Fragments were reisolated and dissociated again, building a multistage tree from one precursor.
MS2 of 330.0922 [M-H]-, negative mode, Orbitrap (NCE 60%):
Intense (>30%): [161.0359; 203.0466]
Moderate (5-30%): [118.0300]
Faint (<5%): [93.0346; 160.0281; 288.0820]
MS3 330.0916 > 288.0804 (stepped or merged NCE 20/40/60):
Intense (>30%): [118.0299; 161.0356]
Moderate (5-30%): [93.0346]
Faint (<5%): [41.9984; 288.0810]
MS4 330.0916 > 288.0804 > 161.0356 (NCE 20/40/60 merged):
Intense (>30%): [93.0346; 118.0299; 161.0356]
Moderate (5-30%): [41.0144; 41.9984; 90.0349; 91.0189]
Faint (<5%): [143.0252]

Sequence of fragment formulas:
C16H16N3O3S- -(C2H2O)-> C14H14N3O2S-
- Which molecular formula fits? C16H17N3O3S
- Annotated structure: C1CCCC1c1nnc(NC(=O)c2cccc(OC(C)=O)c2)s1
